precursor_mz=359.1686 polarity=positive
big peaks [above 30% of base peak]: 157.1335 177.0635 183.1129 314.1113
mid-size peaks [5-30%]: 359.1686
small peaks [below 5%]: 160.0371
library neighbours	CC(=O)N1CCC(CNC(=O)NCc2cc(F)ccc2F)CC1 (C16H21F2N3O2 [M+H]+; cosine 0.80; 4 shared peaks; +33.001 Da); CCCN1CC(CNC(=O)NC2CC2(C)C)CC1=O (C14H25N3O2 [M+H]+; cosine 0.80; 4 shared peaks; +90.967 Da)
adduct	[M+H]+
neutral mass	358.1617
candidate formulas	C15H32Cl2N2OS (+0.2 ppm), C16H21F3N4O2 (-0.9 ppm), C11H27N4O7P (-1.2 ppm), C12H27ClN4O6 (-1.6 ppm), C13H30N2O5S2 (+4.8 ppm); 35 CHNOPSFCl formulas within 5 ppm
formula	C16H21F3N4O2
fragments	314.1113 C14H15F3N3O2+; 183.1129 C9H15N2O2+; 177.0635 C7H8F3N2+; 157.1335 C8H17N2O+
groups	amide, urea, pyridine, trifluoromethyl
smiles	CCNC(=O)C1(CNC(=O)NCc2cnccc2C(F)(F)F)CCC1
instrument	Orbitrap ID-X
collision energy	NCE 15
